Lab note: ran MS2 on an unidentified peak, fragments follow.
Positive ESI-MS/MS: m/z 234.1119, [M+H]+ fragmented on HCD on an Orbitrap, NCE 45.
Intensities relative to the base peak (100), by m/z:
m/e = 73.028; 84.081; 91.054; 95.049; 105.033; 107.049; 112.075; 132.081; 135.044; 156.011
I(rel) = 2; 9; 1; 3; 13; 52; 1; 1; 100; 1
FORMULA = C13H15NO3
SMILES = c1cc(CN2CCCCC2=O)ccc1C(=O)O
